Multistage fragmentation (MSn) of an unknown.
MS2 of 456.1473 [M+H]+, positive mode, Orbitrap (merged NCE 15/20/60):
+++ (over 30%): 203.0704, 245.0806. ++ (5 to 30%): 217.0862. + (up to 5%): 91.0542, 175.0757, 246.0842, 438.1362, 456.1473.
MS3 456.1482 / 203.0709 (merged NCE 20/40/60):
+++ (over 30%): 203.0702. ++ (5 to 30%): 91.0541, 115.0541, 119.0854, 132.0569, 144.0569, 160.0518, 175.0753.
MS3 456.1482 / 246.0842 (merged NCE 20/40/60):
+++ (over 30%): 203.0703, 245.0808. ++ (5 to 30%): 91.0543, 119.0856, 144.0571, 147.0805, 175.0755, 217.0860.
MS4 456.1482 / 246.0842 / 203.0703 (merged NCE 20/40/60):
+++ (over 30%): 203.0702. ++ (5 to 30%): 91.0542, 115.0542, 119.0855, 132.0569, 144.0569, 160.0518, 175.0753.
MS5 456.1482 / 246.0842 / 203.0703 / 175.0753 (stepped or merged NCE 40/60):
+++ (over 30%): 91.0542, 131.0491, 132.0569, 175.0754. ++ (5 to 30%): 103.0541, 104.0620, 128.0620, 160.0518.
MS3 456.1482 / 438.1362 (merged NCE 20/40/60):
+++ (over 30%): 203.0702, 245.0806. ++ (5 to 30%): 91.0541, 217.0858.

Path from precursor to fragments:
C24H26NO6S+, minus C12H15NO3S gives C12H11O3+
C24H26NO6S+, minus H2O gives C24H24NO5S+
What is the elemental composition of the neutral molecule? C24H25NO6S. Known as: EiM07-29140. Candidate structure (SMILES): Cc1c(CCC(=O)NC(CSCc2ccccc2)C(=O)O)c(=O)oc2c(C)c(O)ccc12.
